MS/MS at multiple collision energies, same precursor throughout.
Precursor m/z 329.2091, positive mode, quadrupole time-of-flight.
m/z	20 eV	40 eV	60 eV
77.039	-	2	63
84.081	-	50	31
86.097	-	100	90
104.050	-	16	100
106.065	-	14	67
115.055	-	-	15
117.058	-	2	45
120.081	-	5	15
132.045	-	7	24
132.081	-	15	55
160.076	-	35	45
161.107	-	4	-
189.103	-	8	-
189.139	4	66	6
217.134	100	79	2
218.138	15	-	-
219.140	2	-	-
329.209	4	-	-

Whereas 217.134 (C13H17N2O+) is the most intense fragment under gentle conditions, 104.050 (C7H6N+) prevails under harsh ones.
ADDUCT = [M+H]+
FORMULA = C17H24N6O
SMILES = CCCn1nnnc1CN(CC)C1CCN(c2ccccc2)C1=O
NAME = 3-{ethyl[(1-propyl-1H-1,2,3,4-tetrazol-5-yl)methyl]amino}-1-phenylpyrrolidin-2-one
